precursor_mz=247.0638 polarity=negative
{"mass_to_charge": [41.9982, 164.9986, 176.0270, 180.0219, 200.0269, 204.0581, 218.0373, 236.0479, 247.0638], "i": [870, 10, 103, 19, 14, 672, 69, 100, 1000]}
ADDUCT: [M-H]-
NEUTRAL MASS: 248.0716
CANDIDATE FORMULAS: C7H14F2O7 (+1.3 ppm), C12H13N2O2P (-1.6 ppm), C13H13ClN2O (-2.3 ppm), C5H15Cl2FN6 (-3.4 ppm); 11 CHNOPSFCl formulas within 5 ppm
FORMULA: C13H13ClN2O
RDBE: 8
CLASS: Indoles and derivatives / Carbazoles
GROUPS: amide; benzene ring; indole; aryl chloride
SMILES: NC(=O)C1CCCc2c1[nH]c1ccc(Cl)cc21
INSTRUMENT: Orbitrap ID-X
COLLISION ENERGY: NCE 20/30/60 merged
